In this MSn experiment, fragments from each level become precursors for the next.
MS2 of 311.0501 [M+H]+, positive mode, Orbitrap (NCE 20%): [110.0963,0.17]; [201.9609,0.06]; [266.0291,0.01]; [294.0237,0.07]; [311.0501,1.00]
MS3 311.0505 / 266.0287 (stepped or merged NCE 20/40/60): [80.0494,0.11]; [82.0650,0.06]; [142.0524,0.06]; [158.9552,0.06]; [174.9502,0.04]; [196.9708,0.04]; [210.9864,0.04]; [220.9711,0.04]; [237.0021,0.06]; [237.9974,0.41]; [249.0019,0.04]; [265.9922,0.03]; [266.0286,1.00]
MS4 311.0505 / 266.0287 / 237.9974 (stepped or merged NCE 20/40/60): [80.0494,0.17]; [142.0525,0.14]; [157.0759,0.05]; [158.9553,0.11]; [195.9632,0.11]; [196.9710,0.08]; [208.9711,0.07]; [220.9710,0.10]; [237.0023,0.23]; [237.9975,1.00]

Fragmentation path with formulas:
C12H16BrN4O+, minus CH3NO gives C11H13BrN3+, minus C2H4 gives C9H9BrN3+
{"formula": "C12H15BrN4O", "smiles": "O=C(NC12CCCC1NCC2)c1ncc(Br)cn1"}
